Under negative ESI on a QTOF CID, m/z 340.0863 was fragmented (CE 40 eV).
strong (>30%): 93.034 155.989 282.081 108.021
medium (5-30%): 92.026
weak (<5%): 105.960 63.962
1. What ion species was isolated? [M-H]-
2. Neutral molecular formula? C15H19NO6S
3. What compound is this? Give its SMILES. CC1(C)OCC2CC21NS(=O)(=O)c1ccc(OCC(=O)O)cc1
